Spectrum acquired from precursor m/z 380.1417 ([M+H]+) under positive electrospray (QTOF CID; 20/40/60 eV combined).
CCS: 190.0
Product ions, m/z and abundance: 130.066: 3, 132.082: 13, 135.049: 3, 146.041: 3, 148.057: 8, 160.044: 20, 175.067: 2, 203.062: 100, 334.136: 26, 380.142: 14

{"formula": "C21H18FN3O3", "smiles": "Cc1cc(F)ccc1-n1ccc(C(=O)N2Cc3ccccc3CC2C(=O)O)n1", "name": "2-[1-(4-fluoro-2-methylphenyl)-1H-pyrazole-3-carbonyl]-1,2,3,4-tetrahydroisoquinoline-3-carboxylic acid"}
